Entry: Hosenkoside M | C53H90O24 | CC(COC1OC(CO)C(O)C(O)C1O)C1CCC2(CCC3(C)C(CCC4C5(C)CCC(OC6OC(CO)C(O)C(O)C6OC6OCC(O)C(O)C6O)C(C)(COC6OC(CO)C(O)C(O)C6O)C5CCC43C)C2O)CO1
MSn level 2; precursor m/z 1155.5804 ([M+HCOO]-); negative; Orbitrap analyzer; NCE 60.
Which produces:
59.0136 18
71.0137 96
73.0293 39
83.0137 26
85.0294 70
87.0086 10
89.0243 18
95.0138 15
97.0296 5
99.0087 14
101.0244 100
111.0087 11
113.0245 51
129.0194 7
159.0300 10
161.0460 6
